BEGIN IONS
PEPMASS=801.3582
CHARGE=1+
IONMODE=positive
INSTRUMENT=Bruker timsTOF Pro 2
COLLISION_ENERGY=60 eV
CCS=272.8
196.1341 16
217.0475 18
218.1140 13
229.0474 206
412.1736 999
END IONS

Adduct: [2M+Na]+
Formula: C21H27NO6
Precursor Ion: C42H54N2NaO12+
Fragments: 412.1736 C21H27NNaO6+; 229.0474 C11H10NaO4+
Smiles: C1CN(C(=O)CCC(C)=CCc2c(O)c3c(c(C)c2OC)COC3=O)CCO1
